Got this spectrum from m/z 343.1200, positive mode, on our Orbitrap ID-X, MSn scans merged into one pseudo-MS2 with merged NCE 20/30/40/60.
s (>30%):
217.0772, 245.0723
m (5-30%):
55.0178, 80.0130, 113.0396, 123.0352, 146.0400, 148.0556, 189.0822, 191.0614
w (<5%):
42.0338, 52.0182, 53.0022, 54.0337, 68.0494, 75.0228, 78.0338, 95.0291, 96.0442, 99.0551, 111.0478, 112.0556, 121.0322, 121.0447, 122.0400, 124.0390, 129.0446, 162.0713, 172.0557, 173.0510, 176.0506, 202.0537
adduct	[M+H]+
candidate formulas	C17H15FN4O3 (-0.3 ppm), C9H17ClF2N8O2 (-1.1 ppm), C10H21ClFN6O2P (-2.6 ppm), C13H24Cl2N2O4 (+4.1 ppm), C17H18ClF3N2 (+4.9 ppm); 41 CHNOPSFCl formulas within 5 ppm
formula	C17H15FN4O3
precursor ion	C17H16FN4O3+
smiles	Cc1cc(NC(=O)C(C)n2nc(-c3ccc(F)cc3)ccc2=O)on1
